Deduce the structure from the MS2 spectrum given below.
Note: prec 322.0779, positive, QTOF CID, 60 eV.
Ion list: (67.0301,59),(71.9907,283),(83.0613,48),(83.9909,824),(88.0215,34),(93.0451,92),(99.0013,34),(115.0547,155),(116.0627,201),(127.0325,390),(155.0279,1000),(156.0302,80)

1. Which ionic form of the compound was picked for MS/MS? [M+H]+
2. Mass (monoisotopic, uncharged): 321.0703
3. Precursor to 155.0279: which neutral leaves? C9H10ClN
4. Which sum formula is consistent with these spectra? C15H16ClN3OS
5. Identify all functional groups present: amide; aniline nitrogen; benzene ring; thiazole; aryl chloride
6. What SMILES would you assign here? N1(C(=O)c2csc(NCC)n2)CCc2cc(Cl)ccc2C1
